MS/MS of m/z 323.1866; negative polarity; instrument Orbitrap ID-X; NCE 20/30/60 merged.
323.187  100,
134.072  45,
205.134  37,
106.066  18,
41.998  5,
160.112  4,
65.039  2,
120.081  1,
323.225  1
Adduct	[M-H]-
Neutral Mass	324.1950
Formula	C19H24N4O
Precursor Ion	C19H23N4O-
Fragments	205.134 C12H17N2O-; 160.112 C11H14N-; 134.072 C7H8N3-; 106.066 C7H8N-; 41.998 CNO-
Diagnostic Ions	41.998 = cyanate
Smiles	CCC(Nc1ccc(C)cc1C)C(=O)NN=Cc1cccc(C)n1
